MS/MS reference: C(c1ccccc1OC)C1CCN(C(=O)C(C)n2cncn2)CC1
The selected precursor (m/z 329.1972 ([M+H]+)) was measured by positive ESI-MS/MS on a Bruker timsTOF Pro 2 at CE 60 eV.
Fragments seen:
Large: 91.055, 96.081, 110.097, 121.065 | Medium: 82.066, 93.070, 105.070, 144.057, 145.064, 146.073, 147.079, 161.095
